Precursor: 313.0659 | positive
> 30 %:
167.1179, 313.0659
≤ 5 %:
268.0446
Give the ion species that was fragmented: [M+H]+
Neutral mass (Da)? 312.0586
Which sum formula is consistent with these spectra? C12H17BrN4O
Precursor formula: C12H18BrN4O+
Translate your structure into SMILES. NC(=O)CN1C2CCC1CC(n1cc(Br)cn1)C2
Which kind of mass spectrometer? Orbitrap ID-X
Energy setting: NCE 20
